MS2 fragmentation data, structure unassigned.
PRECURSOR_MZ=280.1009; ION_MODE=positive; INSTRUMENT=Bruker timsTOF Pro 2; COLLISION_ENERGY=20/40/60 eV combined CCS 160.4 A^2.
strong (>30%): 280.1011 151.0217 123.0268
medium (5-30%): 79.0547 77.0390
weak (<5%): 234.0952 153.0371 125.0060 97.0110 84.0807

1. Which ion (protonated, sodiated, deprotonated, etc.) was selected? [M+H]+
2. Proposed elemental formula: C14H17NO3S
3. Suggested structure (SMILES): CC1(C(=O)O)CCN(C(=O)c2sccc2C2CC2)C1
